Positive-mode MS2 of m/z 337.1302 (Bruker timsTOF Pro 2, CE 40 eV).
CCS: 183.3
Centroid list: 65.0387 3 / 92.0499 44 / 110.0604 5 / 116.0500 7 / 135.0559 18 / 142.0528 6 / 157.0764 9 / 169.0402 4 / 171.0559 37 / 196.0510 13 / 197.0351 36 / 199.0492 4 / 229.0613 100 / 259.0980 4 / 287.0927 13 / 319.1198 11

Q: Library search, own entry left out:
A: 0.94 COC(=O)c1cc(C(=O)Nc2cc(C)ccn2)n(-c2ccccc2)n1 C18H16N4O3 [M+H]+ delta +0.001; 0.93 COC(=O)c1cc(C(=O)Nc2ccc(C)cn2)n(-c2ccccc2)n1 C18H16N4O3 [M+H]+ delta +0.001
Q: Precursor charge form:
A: [M+H]+
Q: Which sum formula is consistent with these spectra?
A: C18H16N4O3
Q: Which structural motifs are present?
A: ester, amide, methoxy, benzene ring, pyridine, pyrazole
Q: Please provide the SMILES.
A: c1ccc(-n2nc(C(=O)OC)cc2C(=O)Nc2cccc(C)n2)cc1
